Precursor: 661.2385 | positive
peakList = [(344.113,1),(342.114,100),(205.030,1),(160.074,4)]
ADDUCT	[2M+Na]+
FORMULA	C17H21NO3S
FRAGMENTS	342.114 C17H21NNaO3S+, 160.074 C8H11NNaO+
SMILES	O=C(CCS(=O)(=O)c1ccc2c(c1)CCC2)N1CC2CC2C1
INSTRUMENT	Bruker timsTOF Pro 2
COLLISION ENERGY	60 eV
CCS	261.8
